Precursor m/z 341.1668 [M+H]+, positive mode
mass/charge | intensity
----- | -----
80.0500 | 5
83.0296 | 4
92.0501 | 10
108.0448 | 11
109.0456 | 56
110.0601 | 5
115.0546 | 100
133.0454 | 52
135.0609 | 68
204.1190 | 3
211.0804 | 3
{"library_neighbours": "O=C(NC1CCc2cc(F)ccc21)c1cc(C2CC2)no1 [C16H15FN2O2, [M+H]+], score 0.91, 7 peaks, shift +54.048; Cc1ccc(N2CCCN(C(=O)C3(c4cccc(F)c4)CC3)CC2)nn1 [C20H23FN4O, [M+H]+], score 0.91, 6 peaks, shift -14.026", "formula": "C20H21FN2O2", "precursor_ion": "C20H22FN2O2+", "fragments": "135.0609 C9H8F+, 133.0454 C9H6F+, 115.0546 C9H7+, 110.0601 C6H8NO+, 109.0456 C7H6F+, 108.0448 C6H6NO+, 80.0500 C5H6N+", "groups": "amide, benzene ring, pyridine, pyrrolidine, aryl fluoride", "smiles": "c1cnccc1COC1CCN(C(=O)C2(c3cccc(F)c3)CC2)C1", "instrument": "Bruker timsTOF Pro 2", "collision_energy": "60 eV", "ccs": "175.6"}
